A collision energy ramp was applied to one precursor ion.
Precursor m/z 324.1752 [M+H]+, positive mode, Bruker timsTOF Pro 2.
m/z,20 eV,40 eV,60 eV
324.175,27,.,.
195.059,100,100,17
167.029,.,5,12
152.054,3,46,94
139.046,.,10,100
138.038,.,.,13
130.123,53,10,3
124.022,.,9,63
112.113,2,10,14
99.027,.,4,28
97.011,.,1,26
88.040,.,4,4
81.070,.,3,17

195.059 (C9H11N2OS+) rules the low-energy spectrum, and 139.046 (C7H9NS+) rules the high-energy one.
Question: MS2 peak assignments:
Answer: 195.059 C9H11N2OS+, 167.029 C7H7N2OS+, 152.054 C8H10NS+, 139.046 C7H9NS+, 138.038 C7H8NS+, 130.123 C7H16NO+, 124.022 C6H6NS+, 112.113 C7H14N+
Question: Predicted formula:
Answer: C16H25N3O2S
Question: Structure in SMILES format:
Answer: CN(CC1CCCC1O)C(=O)NCCc1nc(C2CC2)cs1
